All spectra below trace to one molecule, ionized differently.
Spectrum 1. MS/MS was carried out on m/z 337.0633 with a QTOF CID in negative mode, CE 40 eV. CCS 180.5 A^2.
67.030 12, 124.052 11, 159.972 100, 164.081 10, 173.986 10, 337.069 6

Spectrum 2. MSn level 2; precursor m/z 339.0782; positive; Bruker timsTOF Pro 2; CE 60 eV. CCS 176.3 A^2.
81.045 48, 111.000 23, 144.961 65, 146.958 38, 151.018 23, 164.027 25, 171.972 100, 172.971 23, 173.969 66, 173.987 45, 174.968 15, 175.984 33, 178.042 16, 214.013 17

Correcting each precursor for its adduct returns 338.0706 from 337.0633 as [M-H]-; 338.0709 from 339.0782 as [M+H]+.
Formula	C15H16Cl2N4O
Fragments	from the [M+H]+ precursor, 173.987 C7H6Cl2N+; 171.972 C7H4Cl2N+; 164.027 C9H7ClN+; 144.961 C6H3Cl2+; 81.045 C4H5N2+
Smiles	O=C(Cn1cccn1)NC1CCN(c2ccc(Cl)cc2Cl)C1
